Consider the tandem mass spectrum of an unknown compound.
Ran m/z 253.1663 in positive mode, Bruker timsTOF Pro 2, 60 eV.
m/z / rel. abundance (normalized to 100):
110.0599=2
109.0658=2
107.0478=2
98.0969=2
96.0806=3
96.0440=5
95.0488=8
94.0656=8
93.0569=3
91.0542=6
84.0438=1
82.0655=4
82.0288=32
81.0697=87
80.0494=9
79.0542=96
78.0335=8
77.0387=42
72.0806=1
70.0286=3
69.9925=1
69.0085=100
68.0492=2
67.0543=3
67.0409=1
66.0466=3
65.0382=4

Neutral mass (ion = [M+H]+): 253.1663 - 1.0073 = 252.1590 Da.
Tolerance 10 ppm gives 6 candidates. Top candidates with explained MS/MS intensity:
C12H20N4O2 +1.6 ppm, 100%
C9H21FN4O3 -3.0 ppm, 2%
C10H25N2O3P -5.0 ppm, 2%
Since C12H20N4O2 explains more fragment intensity than any rival, it was chosen (+1.6 ppm, RDBE 5).
Assigned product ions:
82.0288 C4H4NO+, loss of C8H17N3O
81.0697 C6H9+, loss of C6H12N4O2
79.0542 C6H7+, loss of C6H14N4O2
77.0387 C6H5+, loss of C6H16N4O2
69.0085 C2HN2O+, loss of C10H20N2O
Compound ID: 6-methyl-1-[3-(propan-2-yl)-1,2,4-oxadiazol-5-yl]piperidine-3-carboxamide; molecular formula C12H20N4O2; SMILES CC(C)c1noc(N2CC(C(N)=O)CCC2C)n1
